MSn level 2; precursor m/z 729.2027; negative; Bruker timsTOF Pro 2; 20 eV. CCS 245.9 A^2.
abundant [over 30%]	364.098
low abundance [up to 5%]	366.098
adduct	[2M-H]-
formula	C16H19N3O5S
